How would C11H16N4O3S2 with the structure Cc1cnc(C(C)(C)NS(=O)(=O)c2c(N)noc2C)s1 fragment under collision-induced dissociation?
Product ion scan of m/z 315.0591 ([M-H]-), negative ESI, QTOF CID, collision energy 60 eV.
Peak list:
INTENSE, above 30% of base peak:
98.008 [C4H4NS-]; 81.976 [C3NS-]; 82.984 [C3HNS-]
MODERATE, 5-30%:
82.029 [C4H4NO-]; 149.045; 179.041; 97.042; 78.974 [HNO2S-]; 120.058
FAINT, below 5%:
161.000; 77.966 [NO2S-]; 81.048; 96.057
Ion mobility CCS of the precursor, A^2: 167.7
